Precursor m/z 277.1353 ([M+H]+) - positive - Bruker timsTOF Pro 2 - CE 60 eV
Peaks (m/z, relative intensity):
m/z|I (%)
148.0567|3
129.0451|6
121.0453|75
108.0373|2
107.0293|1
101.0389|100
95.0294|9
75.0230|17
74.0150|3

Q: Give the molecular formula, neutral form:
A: C15H17FN2O2
Q: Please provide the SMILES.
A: CC1COCCN1Cc1coc(-c2ccc(F)cc2)n1
